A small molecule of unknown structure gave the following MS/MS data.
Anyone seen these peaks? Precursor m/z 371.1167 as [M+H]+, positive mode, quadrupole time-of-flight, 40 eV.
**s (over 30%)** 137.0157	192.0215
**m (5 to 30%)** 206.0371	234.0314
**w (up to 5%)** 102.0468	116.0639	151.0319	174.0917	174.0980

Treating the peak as [M+H]+ leaves a neutral of 371.1167 - 1.0073 = 370.1094 Da.
Formula: C20H19ClN2O3, +2.7 ppm, RDBE 12 (one of 126 candidates at 10 ppm).
Can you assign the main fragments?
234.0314 C12H9ClNO2+, loss of C8H11NO
206.0371 C11H9ClNO+, loss of C9H11NO2
192.0215 C10H7ClNO+, loss of C10H13NO2
174.0917 C11H12NO+, loss of C9H8ClNO2
Substructures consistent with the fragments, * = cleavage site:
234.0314 *C(=O)CCc1ncc(-c2ccc(Cl)cc2)o1
206.0371 *CCc1ncc(-c2ccc(Cl)cc2)o1
192.0215 *Cc1ncc(-c2ccc(Cl)cc2)o1
174.0917 *CCc1ncc(-c2ccc(*)cc2)o1
Candidate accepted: COCc1ccc(NC(=O)CCc2ncc(-c3ccc(Cl)cc3)o2)cc1, C20H19ClN2O3.
